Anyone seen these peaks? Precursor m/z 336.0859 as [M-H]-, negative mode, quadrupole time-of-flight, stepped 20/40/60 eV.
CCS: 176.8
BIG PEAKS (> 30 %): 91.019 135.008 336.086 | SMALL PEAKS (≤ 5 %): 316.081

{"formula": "C17H14F3NO3", "smiles": "O=C(c1ccc(O)cc1O)N1CCC(F)(c2cc(F)cc(F)c2)C1"}
